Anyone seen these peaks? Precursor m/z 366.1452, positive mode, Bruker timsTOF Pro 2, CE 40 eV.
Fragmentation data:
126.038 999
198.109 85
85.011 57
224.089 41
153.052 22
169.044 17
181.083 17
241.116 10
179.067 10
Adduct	[M+H]+
Formula	C18H21F2N3OS
Smiles	c1(C2CCCN(C(=O)NC(C)c3csc(C)n3)C2)ccc(F)c(F)c1
